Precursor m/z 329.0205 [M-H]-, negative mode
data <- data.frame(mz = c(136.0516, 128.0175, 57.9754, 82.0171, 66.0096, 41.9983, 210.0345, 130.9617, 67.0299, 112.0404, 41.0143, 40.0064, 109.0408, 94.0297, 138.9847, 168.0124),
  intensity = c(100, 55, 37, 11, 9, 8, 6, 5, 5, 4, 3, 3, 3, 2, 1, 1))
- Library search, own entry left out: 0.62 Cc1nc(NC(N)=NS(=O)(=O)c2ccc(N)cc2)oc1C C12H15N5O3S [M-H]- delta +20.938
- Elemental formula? C11H14N4O2S3
- Give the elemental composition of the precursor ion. C11H13N4O2S3-
- Fragment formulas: 130.9617 C2HN3S2-, 128.0175 C5H6NOS-, 57.9754 CNS-, 41.9983 CNO-
- Neutral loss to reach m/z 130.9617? C9H12NO2S
- Structure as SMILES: CCSc1nnc(NC(=O)CSc2nc(C)c(C)o2)s1
- Which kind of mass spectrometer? Orbitrap ID-X
- CE: 60% (normalized)
